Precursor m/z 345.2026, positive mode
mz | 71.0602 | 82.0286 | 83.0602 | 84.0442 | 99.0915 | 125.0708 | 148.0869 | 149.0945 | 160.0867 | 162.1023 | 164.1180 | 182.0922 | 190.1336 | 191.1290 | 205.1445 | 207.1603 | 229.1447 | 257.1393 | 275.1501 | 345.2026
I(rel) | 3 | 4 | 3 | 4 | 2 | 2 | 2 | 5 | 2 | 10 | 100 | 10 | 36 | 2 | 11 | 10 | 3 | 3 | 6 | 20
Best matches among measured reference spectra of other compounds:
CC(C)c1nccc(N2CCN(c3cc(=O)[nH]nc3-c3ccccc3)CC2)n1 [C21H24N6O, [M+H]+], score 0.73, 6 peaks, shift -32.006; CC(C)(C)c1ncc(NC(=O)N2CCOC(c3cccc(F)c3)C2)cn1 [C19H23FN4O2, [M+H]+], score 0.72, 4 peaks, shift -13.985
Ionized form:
[M+H]+
Determine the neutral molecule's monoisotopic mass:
344.1961
Assigned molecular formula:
C17H24N6O2
Structure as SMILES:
CCc1c(C)ncnc1N1CCN(c2cc(=O)n(C)c(=O)n2C)CC1
MS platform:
Orbitrap ID-X
CE:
NCE 45%
